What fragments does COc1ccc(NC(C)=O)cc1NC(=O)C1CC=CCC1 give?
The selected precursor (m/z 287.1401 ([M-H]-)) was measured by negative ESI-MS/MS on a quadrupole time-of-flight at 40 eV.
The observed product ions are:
121.040	2
148.026	16
149.036	11
164.059	22	C8H8N2O2-
175.014	3
190.038	3	C9H6N2O3-
191.047	100	C9H7N2O3-
